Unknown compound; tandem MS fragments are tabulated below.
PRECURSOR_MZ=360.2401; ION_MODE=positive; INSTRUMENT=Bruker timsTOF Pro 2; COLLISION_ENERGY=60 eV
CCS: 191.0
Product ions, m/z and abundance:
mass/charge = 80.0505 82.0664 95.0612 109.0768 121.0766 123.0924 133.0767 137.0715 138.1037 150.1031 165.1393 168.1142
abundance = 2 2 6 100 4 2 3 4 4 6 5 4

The [M+H]+ assignment implies a neutral mass of 360.2401 - 1.0073 = 359.2328 Da.
Neutral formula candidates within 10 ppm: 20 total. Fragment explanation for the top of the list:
C16H30FN5O3 -1.2 ppm, 95%
C19H29N5O2 +1.9 ppm, 97%
C17H34N3O3P -2.7 ppm, 96%
C16H33N5O2S -7.4 ppm, 95%
C24H29N3 -9.3 ppm, 92%
Result: C19H29N5O2 explains the most MS/MS signal at +1.9 ppm, RDBE 8.
Candidate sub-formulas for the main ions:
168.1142 C8H14N3O+, loss of C11H16N2O
165.1393 C10H17N2+, loss of C9H13N3O2
150.1031 C8H12N3+, loss of C11H18N2O2
138.1037 C7H12N3+, loss of C12H18N2O2
137.0715 C7H9N2O+, loss of C12H21N3O
133.0767 C8H9N2+, loss of C11H21N3O2
121.0766 C7H9N2+, loss of C12H21N3O2
109.0768 C6H9N2+, loss of C13H21N3O2
95.0612 C5H7N2+, loss of C14H23N3O2
Substructures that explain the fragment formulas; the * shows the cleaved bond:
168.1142 *NC1CCOC1c1cnn(C)c1
165.1393 *Cc1c(C)nn(CC(C)C)c1C
121.0766 *Cc1c(C)nn(C*)c1C
So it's Cc1nn(CC(C)C)c(C)c1CC(=O)NC1CCOC1c1cnn(C)c1, which fits C19H29N5O2.
